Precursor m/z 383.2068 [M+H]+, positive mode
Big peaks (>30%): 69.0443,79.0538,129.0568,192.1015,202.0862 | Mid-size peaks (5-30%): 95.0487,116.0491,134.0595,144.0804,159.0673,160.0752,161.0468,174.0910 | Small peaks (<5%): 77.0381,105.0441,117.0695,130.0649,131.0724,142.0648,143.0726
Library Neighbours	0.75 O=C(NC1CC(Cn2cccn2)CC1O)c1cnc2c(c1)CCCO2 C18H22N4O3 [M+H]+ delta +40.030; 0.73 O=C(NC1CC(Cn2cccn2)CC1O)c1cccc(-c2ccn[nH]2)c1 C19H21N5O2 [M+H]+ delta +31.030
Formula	C21H26N4O3
Precursor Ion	C21H27N4O3+
Fragments	202.0862 C12H12NO2+, 174.0910 C11H12NO+, 129.0568 C9H7N+, 79.0538 C6H7+, 69.0443 C3H5N2+
Smiles	COCCn1ccc2c(C(=O)NC3CC(Cn4cccn4)CC3O)cccc21
Instrument	Orbitrap ID-X
Collision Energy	60% (normalized)
